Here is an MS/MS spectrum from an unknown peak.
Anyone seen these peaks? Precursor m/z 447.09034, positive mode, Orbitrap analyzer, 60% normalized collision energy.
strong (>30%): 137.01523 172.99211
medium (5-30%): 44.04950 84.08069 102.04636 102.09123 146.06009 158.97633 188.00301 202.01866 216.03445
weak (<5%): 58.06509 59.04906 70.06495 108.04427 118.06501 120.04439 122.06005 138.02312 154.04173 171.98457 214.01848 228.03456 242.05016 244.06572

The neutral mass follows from [M+H]+ as 447.09034 - 1.0073 = 446.0831 Da.
How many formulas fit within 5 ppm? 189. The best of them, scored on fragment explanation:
C16H17F6N2O4P +0.1 ppm, 100%
C15H14ClF3N8O3 +0.3 ppm, 100%
C19H24Cl2N2O4S -0.7 ppm, 100%
C19H24Cl2N2O4S or C16H17F6N2O4P? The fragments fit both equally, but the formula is C19H24Cl2N2O4S (-0.7 ppm, RDBE 8).
How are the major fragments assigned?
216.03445 C10H12Cl2N+, loss of C9H13NO4S
202.01866 C9H10Cl2N+, loss of C10H15NO4S
172.99211 C8H7Cl2+, loss of C11H18N2O4S
137.01523 C8H6Cl+, loss of C11H19ClN2O4S
102.09123 C5H12NO+, loss of C14H13Cl2NO3S
102.04636 C8H6+, loss of C11H19Cl2N2O4S
44.04950 C2H6N+, loss of C17H19Cl2NO4S
Substructures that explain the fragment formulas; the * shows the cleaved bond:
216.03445 *CN(C)CCc1ccc(Cl)c(Cl)c1
202.01866 *N(C)CCc1ccc(Cl)c(Cl)c1
172.99211 *CCc1ccc(Cl)c(Cl)c1
So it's CN(CCc1ccc(Cl)c(Cl)c1)CC(O)COc1ccc(NS(C)(=O)=O)cc1, which fits C19H24Cl2N2O4S.
Class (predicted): Sulfanilides
